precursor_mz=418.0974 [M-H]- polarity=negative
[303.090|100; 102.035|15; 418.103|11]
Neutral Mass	419.1052
Candidate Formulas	C21H17N5O3S (-1.3 ppm), C18H23F2NO4S2 (+2.4 ppm), C19H16F3N5OS (+4.6 ppm), C15H25ClF3N3OS2 (-7.9 ppm); 208 CHNOPSFCl formulas within 10 ppm
Formula	C21H17N5O3S
Fragments	303.090 C17H11N4O2-
Groups	lactam; thioether; benzene ring
Smiles	O=C1NCCC1Sc1nnc(-c2nn(Cc3ccccc3)c(=O)c3ccccc23)o1
Instrument	Bruker timsTOF Pro 2
Collision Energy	stepped 20/40/60 eV
Ccs	202.1
